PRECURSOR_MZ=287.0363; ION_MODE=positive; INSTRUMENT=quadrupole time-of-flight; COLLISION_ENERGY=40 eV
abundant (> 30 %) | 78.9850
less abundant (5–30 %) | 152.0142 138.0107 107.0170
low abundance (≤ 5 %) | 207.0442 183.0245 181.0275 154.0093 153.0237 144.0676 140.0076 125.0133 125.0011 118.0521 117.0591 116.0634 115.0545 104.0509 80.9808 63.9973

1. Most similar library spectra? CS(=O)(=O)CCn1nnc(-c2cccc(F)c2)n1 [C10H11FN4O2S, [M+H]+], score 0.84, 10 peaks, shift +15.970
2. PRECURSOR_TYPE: [M+H]+
3. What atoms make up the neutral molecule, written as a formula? C10H11ClN4O2S
4. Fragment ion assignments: 207.0442 C9H8ClN4+, 181.0275 C7H6ClN4+, 107.0170 C3H7O2S+, 78.9850 CH3O2S+
5. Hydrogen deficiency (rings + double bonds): 7
6. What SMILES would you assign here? CS(=O)(=O)CCn1nnc(-c2ccc(Cl)cc2)n1
